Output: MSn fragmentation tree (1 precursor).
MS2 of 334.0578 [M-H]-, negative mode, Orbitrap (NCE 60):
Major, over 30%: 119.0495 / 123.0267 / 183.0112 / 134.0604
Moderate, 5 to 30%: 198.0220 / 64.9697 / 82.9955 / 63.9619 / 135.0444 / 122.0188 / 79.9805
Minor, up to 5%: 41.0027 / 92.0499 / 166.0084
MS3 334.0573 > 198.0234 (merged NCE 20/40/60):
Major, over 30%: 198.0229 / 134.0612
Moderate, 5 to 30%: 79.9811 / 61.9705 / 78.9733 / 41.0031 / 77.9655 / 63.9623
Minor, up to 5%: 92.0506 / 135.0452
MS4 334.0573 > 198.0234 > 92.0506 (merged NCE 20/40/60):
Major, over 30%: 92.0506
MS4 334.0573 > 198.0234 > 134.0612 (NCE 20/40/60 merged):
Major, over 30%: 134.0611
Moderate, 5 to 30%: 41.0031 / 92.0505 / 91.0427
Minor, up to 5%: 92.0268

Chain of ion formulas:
C16H16NO3S2- -(C8H8S)-> C8H8NO3S-
formula: C16H17NO3S2
smiles: CC(=O)c1cccc(S(=O)(=O)NCC2(c3cccs3)CC2)c1
